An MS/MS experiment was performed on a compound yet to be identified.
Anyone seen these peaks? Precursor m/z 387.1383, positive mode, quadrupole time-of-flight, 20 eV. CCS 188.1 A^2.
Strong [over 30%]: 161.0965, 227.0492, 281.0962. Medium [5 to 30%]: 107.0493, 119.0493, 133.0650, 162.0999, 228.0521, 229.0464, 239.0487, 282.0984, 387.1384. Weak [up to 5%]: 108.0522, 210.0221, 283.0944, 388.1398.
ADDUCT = [M+H]+
FRAGMENTS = 239.0487 C10H11N2O3S+, 161.0965 C11H13O+, 133.0650 C9H9O+, 119.0493 C8H7O+, 107.0493 C7H7O+
FORMULA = C20H22N2O4S
GROUPS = lactam, sulfonamide, benzene ring
SMILES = c1c(S(=O)(=O)NCc2ccccc2OCC2CC2)ccc2c1C(=O)NCC2
